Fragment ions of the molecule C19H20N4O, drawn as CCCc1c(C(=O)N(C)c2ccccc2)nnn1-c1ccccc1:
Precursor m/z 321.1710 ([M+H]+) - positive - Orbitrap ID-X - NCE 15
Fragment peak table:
134.060  20; 146.096  100; 158.096  6; 176.107  10; 186.091  13;
190.122  3; 200.107  4; 250.110  3; 251.118  5; 265.170  4;
293.165  11; 321.171  36
